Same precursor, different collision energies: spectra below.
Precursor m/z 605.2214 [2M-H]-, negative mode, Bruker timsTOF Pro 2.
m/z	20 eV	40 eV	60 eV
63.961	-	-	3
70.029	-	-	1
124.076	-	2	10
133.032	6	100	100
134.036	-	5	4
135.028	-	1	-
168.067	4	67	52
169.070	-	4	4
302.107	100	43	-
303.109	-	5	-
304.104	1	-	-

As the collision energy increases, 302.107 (C13H20NO5S-) gives way to 133.032 (C5H9O2S-) as the dominant ion.
{"fragments": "302.107 C13H20NO5S-; 168.067 C8H10NO3-; 133.032 C5H9O2S-; 124.076 C7H10NO-", "formula": "C13H21NO5S", "smiles": "O=C(O)C1CCN(C(=O)CCS(=O)(=O)C2CCCC2)C1", "name": "1-[3-(cyclopentanesulfonyl)propanoyl]pyrrolidine-3-carboxylic acid"}
